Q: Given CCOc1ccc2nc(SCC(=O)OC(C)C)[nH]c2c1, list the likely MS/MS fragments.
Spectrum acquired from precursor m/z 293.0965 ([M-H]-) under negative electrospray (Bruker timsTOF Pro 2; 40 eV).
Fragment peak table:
[132.033, 5] [C7H4N2O-]; [162.997, 100] [C7H3N2OS-]; [176.005, 44] [C8H4N2OS-]; [204.000, 46] [C9H4N2O2S-]; [233.039, 2] [C11H9N2O2S-]
CCS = 172.2
